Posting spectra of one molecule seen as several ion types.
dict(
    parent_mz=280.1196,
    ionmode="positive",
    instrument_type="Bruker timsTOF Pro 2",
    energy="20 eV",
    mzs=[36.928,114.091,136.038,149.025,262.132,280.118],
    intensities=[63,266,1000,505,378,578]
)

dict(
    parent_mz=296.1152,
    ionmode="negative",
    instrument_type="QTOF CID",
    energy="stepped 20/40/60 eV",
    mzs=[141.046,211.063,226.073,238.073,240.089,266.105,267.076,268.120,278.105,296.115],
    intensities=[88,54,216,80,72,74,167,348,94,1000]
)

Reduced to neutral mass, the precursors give 297.1229 from 280.1196 as [M+H-H2O]+; 297.1225 from 296.1152 as [M-H]-.
1. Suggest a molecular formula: C15H15N5O2
2. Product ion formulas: from the [M-H]- precursor, 278.105 C15H12N5O-; 268.120 C14H14N5O-; 267.076 C13H9N5O2-; 238.073 C12H8N5O-; 226.073 C11H8N5O-
3. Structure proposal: O=c1[nH]c(NC2(CO)CC2)nc2c1cnn2-c1ccccc1
